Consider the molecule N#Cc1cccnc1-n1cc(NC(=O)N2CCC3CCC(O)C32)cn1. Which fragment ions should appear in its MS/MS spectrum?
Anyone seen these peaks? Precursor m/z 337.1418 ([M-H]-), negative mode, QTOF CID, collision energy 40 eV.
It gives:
183.031 (100, C9H3N4O-), 156.044 (51), 210.042 (29, C10H4N5O-), 126.093 (15, C7H12NO-), 155.036 (11, C8H3N4-), 310.131 (9, C16H16N5O2-), 167.036 (8, C9H3N4-), 124.076 (7, C7H10NO-), 119.025 (3), 292.122 (2, C16H14N5O-), 158.034 (2, C8H4N3O-)
